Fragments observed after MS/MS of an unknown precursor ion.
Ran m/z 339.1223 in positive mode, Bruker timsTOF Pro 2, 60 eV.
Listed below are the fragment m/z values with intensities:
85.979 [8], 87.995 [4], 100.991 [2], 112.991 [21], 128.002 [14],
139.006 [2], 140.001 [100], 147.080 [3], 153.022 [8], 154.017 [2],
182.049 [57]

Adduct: [M+H]+
Neutral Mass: 338.1146
Precursor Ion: C15H20ClN4O3+
Fragments: 182.049 C8H9ClN3+; 153.022 C7H6ClN2+; 140.001 C5H3ClN3+; 128.002 C4H3ClN3+; 112.991 C4H2ClN2+
Formula: C15H19ClN4O3
Rdbe: 8
Groups: carboxylic acid, amide, aniline nitrogen, pyrrolidine, pyrimidine, aryl chloride
Name: 2-{[5-chloro-2-(pyrrolidin-1-yl)pyrimidin-4-yl]formamido}-2-cyclopropylpropanoic acid
Smiles: C1CC1C(C)(NC(=O)c1nc(N2CCCC2)ncc1Cl)C(=O)O
